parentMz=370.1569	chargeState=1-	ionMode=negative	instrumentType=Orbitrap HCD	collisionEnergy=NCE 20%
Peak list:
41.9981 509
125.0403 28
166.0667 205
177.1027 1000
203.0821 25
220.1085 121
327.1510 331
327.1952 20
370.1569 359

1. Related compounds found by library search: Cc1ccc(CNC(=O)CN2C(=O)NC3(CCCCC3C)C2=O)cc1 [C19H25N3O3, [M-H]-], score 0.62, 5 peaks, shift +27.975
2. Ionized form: [M-H]-
3. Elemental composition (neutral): C20H22FN3O3
4. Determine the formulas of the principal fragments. 327.1510 C19H20FN2O2-; 220.1085 C11H14N3O2-; 177.1027 C10H13N2O-; 41.9981 CNO-
5. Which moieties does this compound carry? amide, urea, benzene ring, aryl fluoride
6. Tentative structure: CC(=O)Nc1c(C)cc(NC(=O)NC2COc3ccc(F)cc3C2)cc1C
